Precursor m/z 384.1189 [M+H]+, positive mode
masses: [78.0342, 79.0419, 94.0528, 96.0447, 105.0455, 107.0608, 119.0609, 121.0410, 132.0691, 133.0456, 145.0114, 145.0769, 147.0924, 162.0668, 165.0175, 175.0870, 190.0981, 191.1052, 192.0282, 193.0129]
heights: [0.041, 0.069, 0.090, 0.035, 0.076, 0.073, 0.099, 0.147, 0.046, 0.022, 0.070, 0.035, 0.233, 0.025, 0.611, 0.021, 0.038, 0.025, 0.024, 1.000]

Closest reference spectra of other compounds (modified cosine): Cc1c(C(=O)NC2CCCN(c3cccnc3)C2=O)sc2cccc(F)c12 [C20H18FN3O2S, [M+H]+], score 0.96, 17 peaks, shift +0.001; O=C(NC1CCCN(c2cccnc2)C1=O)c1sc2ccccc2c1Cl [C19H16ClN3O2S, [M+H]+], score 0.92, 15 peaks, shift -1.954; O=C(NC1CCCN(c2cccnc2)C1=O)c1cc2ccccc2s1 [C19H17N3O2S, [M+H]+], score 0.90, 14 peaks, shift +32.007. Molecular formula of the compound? C20H18FN3O2S. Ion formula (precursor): C20H19FN3O2S+. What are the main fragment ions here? 193.0129 C10H6FOS+; 165.0175 C9H6FS+; 119.0609 C7H7N2+. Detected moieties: amide; lactam; benzene ring; pyridine; thiophene; aryl fluoride. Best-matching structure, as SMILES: Cc1c(C(=O)NC2CCCN(c3cccnc3)C2=O)sc2ccc(F)cc12. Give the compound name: 5-fluoro-3-methyl-N-[2-oxo-1-(pyridin-3-yl)piperidin-3-yl]-1-benzothiophene-2-carboxamide. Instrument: Bruker timsTOF Pro 2. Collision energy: 60 eV. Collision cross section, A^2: 196.4.
